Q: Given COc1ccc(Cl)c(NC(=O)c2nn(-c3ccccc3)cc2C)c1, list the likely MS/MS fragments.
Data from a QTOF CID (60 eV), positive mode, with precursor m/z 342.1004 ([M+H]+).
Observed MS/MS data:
strong (>30%): 77.039 [C6H5+] 104.050 [C7H6N+] 117.058 128.050 [C9H6N+] 130.066 142.053 [C9H6N2+] 185.072 [C11H9N2O+]
medium (5-30%): 103.055
CCS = 181.0
